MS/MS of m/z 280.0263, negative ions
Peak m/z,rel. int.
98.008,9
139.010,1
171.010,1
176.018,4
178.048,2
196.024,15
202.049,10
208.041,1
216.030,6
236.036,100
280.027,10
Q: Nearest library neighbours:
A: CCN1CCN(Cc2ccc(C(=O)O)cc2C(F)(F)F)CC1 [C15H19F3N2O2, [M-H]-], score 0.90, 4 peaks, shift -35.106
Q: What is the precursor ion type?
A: [M-H]-
Q: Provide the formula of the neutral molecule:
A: C10H10F3NO3S
Q: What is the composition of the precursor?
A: C10H9F3NO3S-
Q: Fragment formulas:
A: 236.036 C9H9F3NOS-, 216.030 C9H8F2NOS-, 196.024 C9H7FNOS-, 176.018 C9H6NOS-, 98.008 C4H4NS-
Q: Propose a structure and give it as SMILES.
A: CC(CC(=O)Nc1cc(C(=O)O)cs1)C(F)(F)F
Q: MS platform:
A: Bruker timsTOF Pro 2
Q: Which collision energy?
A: 20 eV
Q: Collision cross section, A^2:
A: 154.7
